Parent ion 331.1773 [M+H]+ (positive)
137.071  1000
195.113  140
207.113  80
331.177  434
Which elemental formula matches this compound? C17H22N4O3
Label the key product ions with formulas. 207.113 C11H15N2O2+; 195.113 C10H15N2O2+; 137.071 C7H9N2O+
Proposed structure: O=C(NCc1ccco1)C1CCCN1Cc1cnc2n1CCOC2
Chemical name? N-[(furan-2-yl)methyl]-1-({5H,6H,8H-imidazo[2,1-c][1,4]oxazin-3-yl}methyl)pyrrolidine-2-carboxamide
MS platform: Bruker timsTOF Pro 2
Collision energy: 20 eV
Collision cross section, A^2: 167.4
